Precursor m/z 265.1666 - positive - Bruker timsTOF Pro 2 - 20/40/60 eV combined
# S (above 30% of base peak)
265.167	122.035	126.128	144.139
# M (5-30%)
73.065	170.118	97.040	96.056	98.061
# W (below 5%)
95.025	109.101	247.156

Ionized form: [M+H]+
Which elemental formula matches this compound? C13H20N4O2
2D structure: CC1(C)CN(C(=O)Nc2ccncn2)CC(C)(C)O1
